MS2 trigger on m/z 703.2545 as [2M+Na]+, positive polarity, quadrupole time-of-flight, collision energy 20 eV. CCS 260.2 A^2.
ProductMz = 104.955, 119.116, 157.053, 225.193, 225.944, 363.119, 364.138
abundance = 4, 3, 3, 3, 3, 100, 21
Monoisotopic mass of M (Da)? 340.1336
What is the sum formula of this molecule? C18H17FN4O2
Unsaturation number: 12
Functional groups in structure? amide; benzene ring; imidazole; aryl fluoride
Please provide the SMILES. CNC(=O)c1cc(NC(=O)c2ccc3c(c2)nc(C)n3C)ccc1F
